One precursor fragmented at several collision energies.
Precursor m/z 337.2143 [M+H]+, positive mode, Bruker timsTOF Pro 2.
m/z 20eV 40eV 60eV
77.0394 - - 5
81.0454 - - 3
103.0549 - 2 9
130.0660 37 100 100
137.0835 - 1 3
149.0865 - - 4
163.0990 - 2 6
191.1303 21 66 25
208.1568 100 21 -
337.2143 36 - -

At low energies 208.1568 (C10H18N5+) dominates the spectrum; 130.0660 (C9H8N+) does so at high energies.
MS2 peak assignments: 208.1568 C10H18N5+, 191.1303 C10H15N4+, 130.0660 C9H8N+. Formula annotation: C19H24N6. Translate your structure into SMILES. CNc1cc(N2CCCC2CNCc2ccc3[nH]ccc3c2)ncn1.
